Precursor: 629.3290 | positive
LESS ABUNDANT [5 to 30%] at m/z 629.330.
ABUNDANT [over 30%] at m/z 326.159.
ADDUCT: [2M+Na]+
NEUTRAL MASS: 303.1695
FORMULA: C15H21N5O2
FRAGMENTS: 326.159 C15H21N5NaO2+
INSTRUMENT: Bruker timsTOF Pro 2
COLLISION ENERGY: 20 eV
CCS: 270.9
